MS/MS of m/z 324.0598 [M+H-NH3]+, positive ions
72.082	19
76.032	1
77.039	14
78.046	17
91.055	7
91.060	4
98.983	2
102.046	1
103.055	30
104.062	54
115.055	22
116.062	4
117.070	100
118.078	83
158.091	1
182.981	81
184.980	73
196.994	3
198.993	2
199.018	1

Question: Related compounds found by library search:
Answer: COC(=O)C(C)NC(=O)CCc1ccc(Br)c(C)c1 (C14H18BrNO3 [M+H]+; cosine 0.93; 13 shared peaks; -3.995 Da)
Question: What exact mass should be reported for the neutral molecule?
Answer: 340.0786
Question: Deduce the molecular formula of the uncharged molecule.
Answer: C15H21BrN2O2
Question: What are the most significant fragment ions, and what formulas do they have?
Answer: 182.981 C8H8Br+; 118.078 C9H10+; 117.070 C9H9+
Question: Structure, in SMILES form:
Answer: c1cc(CCC(=O)N(CC(N)=O)C(C)C)cc(C)c1Br
Question: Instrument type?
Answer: Bruker timsTOF Pro 2
Question: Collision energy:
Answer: 60 eV
Question: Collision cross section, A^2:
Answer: 161.6
